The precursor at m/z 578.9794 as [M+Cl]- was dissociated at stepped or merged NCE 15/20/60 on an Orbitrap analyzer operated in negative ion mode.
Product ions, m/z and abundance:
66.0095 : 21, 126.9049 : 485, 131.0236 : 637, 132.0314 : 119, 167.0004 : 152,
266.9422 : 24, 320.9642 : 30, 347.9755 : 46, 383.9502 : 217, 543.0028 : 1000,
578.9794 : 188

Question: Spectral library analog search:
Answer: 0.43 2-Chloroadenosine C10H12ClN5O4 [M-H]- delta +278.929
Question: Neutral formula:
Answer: C18H18ClIN6O4
Question: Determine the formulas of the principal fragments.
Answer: 543.0028 C18H17ClIN6O4-, 167.0004 C5H2ClN5-, 132.0314 C5H2N5-, 131.0236 C5HN5-, 126.9049 I-
Question: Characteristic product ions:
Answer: 126.9049 = iodide
Question: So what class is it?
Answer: Purine nucleosides
Question: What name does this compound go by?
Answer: 2-Cl-IB-Meca
Question: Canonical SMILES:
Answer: CNC(=O)C1OC(n2cnc3c(NCc4cccc(I)c4)nc(Cl)nc32)C(O)C1O
